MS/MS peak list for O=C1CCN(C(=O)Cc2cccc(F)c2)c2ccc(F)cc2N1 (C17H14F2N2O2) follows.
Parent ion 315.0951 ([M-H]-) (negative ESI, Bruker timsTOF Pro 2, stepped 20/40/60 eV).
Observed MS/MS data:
|| m/z || Abundance || ion ||
|| 115.0188 || 3 || C8H3O- ||
|| 135.0311 || 100 ||  ||
|| 136.0284 || 4 ||  ||
|| 136.0392 || 3 ||  ||
|| 137.0526 || 12 || C7H6FN2- ||
|| 179.0629 || 23 || C9H8FN2O- ||
|| 315.0951 || 8 || C17H13F2N2O2- ||
